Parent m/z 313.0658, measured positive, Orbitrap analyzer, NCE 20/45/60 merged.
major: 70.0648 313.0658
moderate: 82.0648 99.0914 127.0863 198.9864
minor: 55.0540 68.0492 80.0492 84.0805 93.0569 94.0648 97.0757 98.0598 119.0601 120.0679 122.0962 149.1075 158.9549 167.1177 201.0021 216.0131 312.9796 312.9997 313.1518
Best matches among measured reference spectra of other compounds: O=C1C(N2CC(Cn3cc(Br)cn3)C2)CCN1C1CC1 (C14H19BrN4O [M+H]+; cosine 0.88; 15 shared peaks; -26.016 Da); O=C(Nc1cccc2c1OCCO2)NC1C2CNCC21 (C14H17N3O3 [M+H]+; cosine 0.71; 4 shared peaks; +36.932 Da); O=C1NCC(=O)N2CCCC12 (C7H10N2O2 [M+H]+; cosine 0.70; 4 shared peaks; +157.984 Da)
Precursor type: [M+H]+
What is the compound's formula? C12H17BrN4O
Main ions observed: 127.0863 C6H11N2O+; 99.0914 C5H11N2+; 70.0648 C4H8N+
Structure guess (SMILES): O=C1NCCCC1N1CC(Cn2cc(Br)cn2)C1
